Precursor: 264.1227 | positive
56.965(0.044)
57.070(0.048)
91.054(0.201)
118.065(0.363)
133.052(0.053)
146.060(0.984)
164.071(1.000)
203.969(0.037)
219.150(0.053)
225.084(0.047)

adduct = [M+H]+
formula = C14H17NO4
groups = carboxylic acid; carbamate; benzene ring
smiles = CC(C)(C)OC(=O)N1CCc2cccc(C(=O)O)c21
instrument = Orbitrap ID-X
collision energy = stepped or merged NCE 15/20/60
